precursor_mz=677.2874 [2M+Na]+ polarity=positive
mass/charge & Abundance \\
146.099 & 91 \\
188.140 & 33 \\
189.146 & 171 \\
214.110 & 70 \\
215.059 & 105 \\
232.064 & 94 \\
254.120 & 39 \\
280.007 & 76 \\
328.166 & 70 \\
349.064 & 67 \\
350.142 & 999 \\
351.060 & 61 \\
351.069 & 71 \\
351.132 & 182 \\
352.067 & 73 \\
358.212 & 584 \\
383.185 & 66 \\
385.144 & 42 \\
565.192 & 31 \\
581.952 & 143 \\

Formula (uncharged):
C16H25NO4S
Can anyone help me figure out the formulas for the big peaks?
254.120 C13H20NO2S+; 232.064 C9H14NO4S+
Top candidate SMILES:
COc1ccccc1S(=O)(=O)NCCOC1CCCCCC1
Instrument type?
Bruker timsTOF Pro 2
CE:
stepped 20/40/60 eV
CCS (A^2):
245.8
